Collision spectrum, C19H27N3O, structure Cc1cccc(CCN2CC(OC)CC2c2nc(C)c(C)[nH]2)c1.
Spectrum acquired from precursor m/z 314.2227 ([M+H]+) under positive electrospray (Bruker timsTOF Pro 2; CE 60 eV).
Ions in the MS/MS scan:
strong (>30%): 91.0548 [C7H7+] 117.0706 [C9H9+] 119.0862 [C9H11+]
medium (5-30%): 77.0397 [C6H5+] 97.0767 [C5H9N2+] 103.0550 [C8H7+] 104.0624 [C8H8+] 115.0549 [C9H7+]
